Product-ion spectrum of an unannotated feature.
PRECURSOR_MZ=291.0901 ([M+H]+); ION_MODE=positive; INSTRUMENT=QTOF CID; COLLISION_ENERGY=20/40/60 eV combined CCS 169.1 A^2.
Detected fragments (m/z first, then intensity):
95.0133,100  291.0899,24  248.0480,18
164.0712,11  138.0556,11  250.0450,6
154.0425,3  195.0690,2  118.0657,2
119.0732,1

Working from [M+H]+: M = 291.0901 - 1.0073 = 290.0828 Da.
Of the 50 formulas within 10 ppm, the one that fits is C15H15ClN2O2 (+2.1 ppm, RDBE 9).
Fragment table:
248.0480 C13H11ClNO2+, loss of C2H5N
164.0712 C9H10NO2+, loss of C6H6ClN
138.0556 C7H8NO2+, loss of C8H8ClN
95.0133 C5H3O2+, loss of C10H13ClN2
Which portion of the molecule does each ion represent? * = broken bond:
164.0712 *CCN(CC*)C(=O)c1ccco1
95.0133 *C(=O)c1ccco1
The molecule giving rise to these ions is O=C(c1ccco1)N1CCN(c2cccc(Cl)c2)CC1 (C15H15ClN2O2).
